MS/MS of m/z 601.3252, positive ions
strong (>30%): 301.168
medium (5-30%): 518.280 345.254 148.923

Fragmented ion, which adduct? [2M+H]+. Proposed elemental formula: C16H20N4O2. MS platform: Bruker timsTOF Pro 2. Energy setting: stepped 20/40/60 eV. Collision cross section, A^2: 261.7.
